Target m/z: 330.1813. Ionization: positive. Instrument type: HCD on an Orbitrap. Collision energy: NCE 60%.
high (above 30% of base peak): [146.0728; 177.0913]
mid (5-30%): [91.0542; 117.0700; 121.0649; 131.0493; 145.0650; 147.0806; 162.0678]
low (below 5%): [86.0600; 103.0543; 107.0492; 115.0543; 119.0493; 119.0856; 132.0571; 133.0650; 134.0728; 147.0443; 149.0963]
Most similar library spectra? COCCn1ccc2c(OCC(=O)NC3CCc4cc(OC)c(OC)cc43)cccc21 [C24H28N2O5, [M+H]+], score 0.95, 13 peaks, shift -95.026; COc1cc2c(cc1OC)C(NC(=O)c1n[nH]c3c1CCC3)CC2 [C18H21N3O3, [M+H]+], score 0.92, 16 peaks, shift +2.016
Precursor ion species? [M+H]+
Possible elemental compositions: C9H25FN7O3P (-0.1 ppm), C18H23N3O3 (+0.2 ppm), C13H26F3N3OS (-2.6 ppm); 18 CHNOPSFCl formulas within 5 ppm
Assigned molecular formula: C18H23N3O3
What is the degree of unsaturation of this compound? 9
Functional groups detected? amide, methoxy, benzene ring, pyrazole
Title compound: N-(5,6-dimethoxy-2,3-dihydro-1H-inden-1-yl)-4-(1H-pyrazol-1-yl)butanamide
Proposed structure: COc1cc2c(cc1OC)C(NC(=O)CCCn1cccn1)CC2
